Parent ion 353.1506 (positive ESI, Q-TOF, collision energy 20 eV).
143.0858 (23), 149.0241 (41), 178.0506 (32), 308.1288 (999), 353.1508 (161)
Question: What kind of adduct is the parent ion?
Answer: [M+H]+
Question: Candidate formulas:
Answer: C17H21FN2O5 (-0.4 ppm), C13H20N8O2S (+0.9 ppm), C12H22ClFN6O3 (+2.1 ppm), C20H20N2O4 (+2.9 ppm); 73 CHNOPSFCl formulas within 10 ppm
Question: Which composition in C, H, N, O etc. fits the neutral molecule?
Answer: C20H20N2O4
Question: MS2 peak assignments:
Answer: 308.1288 C19H18NO3+; 178.0506 C9H8NO3+; 149.0241 C8H5O3+
Question: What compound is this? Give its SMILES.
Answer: NC(=O)C1(c2ccccc2)CCN(C(=O)c2ccc(C(=O)O)cc2)CC1
Question: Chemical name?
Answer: 4-(4-carbamoyl-4-phenylpiperidine-1-carbonyl)benzoic acid
